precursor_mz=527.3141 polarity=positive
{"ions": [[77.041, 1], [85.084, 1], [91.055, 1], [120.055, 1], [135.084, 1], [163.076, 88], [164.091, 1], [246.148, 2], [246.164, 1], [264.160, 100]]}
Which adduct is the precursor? [2M+H]+. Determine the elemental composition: C15H21NO3. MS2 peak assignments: 264.160 C15H22NO3+; 163.076 C10H11O2+. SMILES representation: COc1c(C)cc(C(=O)N2CCCC2CO)cc1C. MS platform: Bruker timsTOF Pro 2. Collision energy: 20/40/60 eV combined.
